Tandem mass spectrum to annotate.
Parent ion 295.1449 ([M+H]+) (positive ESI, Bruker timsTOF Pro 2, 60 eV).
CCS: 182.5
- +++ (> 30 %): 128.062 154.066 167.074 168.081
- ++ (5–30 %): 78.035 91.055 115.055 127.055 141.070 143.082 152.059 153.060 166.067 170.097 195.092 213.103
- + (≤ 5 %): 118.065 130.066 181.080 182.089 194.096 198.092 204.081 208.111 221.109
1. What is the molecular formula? C18H18N2O2
2. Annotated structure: c1ncc(C(=O)NC2C3COCC32)cc1-c1cccc(C)c1
